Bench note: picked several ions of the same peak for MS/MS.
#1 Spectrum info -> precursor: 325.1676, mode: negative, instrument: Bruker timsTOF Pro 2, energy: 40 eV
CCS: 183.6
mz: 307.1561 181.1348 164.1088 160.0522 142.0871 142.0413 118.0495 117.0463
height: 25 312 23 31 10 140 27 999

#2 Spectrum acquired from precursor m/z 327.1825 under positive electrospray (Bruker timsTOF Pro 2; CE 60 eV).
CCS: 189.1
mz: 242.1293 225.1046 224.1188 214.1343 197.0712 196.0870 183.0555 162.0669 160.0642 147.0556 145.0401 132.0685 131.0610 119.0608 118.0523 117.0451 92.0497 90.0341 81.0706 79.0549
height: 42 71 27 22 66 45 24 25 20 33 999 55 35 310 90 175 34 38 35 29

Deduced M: 326.1749 from 325.1676 as [M-H]-, 326.1752 from 327.1825 as [M+H]+.
Question: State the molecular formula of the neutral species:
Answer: C18H22N4O2
Question: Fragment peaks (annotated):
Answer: from the [M-H]- precursor, 181.1348 C10H17N2O-, 160.0522 C8H6N3O-, 142.0413 C8H4N3-, 117.0463 C7H5N2-
Question: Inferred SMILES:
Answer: C=CCNC(=O)C1(NC(=O)c2c[nH]c3ncccc23)CCCCC1
